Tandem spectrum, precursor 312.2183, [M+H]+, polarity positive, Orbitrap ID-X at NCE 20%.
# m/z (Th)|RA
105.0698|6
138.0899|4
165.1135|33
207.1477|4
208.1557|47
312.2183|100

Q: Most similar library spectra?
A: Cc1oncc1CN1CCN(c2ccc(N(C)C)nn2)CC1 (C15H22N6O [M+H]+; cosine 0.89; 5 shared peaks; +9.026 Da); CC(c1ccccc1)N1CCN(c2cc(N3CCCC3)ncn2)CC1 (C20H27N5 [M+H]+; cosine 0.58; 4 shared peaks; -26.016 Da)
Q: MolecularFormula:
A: C18H25N5
Q: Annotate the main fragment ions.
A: 208.1557 C10H18N5+; 165.1135 C8H13N4+; 105.0698 C8H9+
Q: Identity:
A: N,N-dimethyl-6-[4-(1-phenylethyl)piperazin-1-yl]pyridazin-3-amine
Q: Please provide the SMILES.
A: CC(c1ccccc1)N1CCN(c2ccc(N(C)C)nn2)CC1
